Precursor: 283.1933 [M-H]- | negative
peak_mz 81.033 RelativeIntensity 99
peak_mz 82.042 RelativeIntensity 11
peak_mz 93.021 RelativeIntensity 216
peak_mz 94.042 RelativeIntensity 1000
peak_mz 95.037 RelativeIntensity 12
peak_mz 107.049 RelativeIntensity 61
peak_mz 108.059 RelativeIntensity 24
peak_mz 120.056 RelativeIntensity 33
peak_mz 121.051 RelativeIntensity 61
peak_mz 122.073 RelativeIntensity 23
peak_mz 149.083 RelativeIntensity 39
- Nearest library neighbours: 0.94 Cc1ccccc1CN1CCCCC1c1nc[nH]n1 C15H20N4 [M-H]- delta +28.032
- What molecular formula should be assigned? C17H24N4
- Fragment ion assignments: 121.051 C5H5N4-; 107.049 C5H5N3-; 94.042 C4H4N3-; 93.021 C3HN4-; 81.033 C3H3N3-
- Tentative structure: CC(C)c1ccc(CN2CCCCC2c2nc[nH]n2)cc1
- Which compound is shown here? 1-{[4-(propan-2-yl)phenyl]methyl}-2-(1H-1,2,4-triazol-3-yl)piperidine
- Instrument: Bruker timsTOF Pro 2
- CE: 60 eV
- CCS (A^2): 180.4
